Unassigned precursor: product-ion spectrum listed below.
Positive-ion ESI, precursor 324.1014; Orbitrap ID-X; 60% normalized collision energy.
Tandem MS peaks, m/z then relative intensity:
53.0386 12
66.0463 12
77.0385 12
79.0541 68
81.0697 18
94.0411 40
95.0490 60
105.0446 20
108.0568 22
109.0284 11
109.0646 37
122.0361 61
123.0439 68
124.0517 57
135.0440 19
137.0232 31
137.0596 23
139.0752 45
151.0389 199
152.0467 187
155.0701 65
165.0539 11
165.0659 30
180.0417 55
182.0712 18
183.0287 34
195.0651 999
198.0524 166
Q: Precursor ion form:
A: [M+H]+
Q: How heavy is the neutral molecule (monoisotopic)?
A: 323.0940
Q: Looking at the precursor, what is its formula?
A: C14H18N3O4S+
Q: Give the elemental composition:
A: C14H17N3O4S
Q: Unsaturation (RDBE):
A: 8
Q: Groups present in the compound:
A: amide; methoxy; benzene ring
Q: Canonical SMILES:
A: CCc1nnc(NC(=O)c2cc(OC)c(OC)cc2OC)s1
